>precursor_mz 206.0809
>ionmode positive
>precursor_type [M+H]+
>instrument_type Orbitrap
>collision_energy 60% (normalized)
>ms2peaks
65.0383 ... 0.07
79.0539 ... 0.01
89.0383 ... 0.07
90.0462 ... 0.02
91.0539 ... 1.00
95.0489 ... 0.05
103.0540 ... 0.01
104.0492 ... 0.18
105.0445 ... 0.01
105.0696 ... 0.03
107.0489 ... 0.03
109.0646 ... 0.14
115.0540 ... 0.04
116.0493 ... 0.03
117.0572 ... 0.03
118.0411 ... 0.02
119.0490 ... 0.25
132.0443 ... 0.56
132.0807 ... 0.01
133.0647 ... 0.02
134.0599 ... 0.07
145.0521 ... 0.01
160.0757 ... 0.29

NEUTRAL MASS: 205.0739
PRECURSOR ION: C11H12NO3+
FRAGMENTS: 160.0757 C10H10NO+, 132.0443 C8H6NO+, 119.0490 C8H7O+, 104.0492 C7H6N+, 91.0539 C7H7+
NEUTRAL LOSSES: CH2O2 (formic acid (or H2O + CO)) to 160.0757, C3H6O2 (C3H6O2 (methyl acetate or propionic acid)) to 132.0443
DIAGNOSTIC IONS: 91.0539 = benzyl/tropylium
FORMULA: C11H11NO3
RDBE: 7
GROUPS: carboxylic acid, lactam, benzene ring
SMILES: C1c2ccccc2C(=O)N1C(C)C(=O)O
